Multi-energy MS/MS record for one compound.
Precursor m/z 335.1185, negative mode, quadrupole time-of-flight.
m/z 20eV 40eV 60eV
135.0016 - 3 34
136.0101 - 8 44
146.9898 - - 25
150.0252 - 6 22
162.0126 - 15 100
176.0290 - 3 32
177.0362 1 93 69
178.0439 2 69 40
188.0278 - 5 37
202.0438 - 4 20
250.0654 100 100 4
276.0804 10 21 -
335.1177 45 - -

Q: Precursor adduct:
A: [M-H]-
Q: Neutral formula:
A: C15H20N4O3S
Q: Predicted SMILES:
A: CCOC(=O)c1sc2nc(C)nc(NC(C)CC(N)=O)c2c1C
Q: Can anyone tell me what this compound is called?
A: ethyl 4-[(1-carbamoylpropan-2-yl)amino]-2,5-dimethylthieno[2,3-d]pyrimidine-6-carboxylate
